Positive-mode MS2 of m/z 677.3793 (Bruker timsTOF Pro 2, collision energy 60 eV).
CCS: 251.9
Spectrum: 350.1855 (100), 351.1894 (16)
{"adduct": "[2M+Na]+", "neutral_mass": "327.1947", "formula": "C19H25N3O2", "precursor_ion": "C38H50N6NaO4+"}
